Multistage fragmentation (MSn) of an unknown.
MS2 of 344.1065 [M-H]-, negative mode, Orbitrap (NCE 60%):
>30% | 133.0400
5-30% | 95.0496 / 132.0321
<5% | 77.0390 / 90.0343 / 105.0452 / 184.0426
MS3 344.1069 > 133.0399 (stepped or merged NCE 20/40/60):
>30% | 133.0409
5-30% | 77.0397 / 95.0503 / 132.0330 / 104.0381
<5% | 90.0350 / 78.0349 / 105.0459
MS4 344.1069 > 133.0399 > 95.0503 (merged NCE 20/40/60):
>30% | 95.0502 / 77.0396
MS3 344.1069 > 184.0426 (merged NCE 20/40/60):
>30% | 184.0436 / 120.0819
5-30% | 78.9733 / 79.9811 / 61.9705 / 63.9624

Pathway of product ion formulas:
C17H18N3O3S- -(C10H13NO2S)-> C7H5N2O-
C17H18N3O3S- -(C9H8N2O)-> C8H10NO2S-
State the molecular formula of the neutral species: C17H19N3O3S
What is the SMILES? Cc1ccc(S(=O)(=O)NCCn2cc(-c3ccco3)cn2)cc1C
